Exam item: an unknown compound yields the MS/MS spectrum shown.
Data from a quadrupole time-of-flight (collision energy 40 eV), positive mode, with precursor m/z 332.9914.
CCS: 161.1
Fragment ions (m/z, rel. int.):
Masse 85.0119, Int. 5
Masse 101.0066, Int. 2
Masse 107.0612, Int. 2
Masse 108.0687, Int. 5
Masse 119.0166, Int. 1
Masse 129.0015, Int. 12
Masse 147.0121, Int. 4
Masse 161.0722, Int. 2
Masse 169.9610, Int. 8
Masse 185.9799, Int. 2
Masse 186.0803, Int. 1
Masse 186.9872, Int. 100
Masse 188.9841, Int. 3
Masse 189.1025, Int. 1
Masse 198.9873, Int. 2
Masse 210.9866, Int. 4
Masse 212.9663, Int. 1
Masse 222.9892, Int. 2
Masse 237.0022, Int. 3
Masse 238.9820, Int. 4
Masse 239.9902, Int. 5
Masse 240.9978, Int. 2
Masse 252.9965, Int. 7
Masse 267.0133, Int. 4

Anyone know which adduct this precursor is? [M+H]+. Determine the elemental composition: C11H13BrN2O3S. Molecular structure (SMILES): Cc1cnc(NC(=O)C2CCS(=O)(=O)C2)c(Br)c1. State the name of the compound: N-(3-bromo-5-methylpyridin-2-yl)-1,1-dioxo-1lambda6-thiolane-3-carboxamide.
